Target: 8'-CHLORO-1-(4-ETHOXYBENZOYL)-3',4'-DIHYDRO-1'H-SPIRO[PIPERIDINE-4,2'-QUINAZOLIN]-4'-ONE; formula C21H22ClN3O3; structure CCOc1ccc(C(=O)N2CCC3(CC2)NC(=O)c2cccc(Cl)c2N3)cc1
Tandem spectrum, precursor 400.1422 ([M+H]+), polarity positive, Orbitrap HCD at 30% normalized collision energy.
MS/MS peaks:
dominant [> 30 %] at m/z 218.0363 [C12H9ClNO+].
intermediate [5–30 %] at m/z 235.0624 [C12H12ClN2O+] 149.0593 [C9H9O2+].
